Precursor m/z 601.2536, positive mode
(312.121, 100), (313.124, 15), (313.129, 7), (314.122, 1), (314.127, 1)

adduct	[2M+Na]+
formula	C16H19NO4
fragments	312.121 C16H19NNaO4+
instrument	Bruker timsTOF Pro 2
collision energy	40 eV
ccs	234.2
